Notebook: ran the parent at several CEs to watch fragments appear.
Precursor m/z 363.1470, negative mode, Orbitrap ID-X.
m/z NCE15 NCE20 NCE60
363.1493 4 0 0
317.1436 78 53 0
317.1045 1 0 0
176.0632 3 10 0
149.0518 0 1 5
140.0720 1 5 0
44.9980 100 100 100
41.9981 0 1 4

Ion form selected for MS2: [M+HCOO]-. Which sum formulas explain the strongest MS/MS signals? 176.0632 C9H7FN3-. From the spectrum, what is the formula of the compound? C16H19FN4O2. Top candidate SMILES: c1cccc(-n2cc(NC(=O)NC3CCC(O)CC3)cn2)c1F.
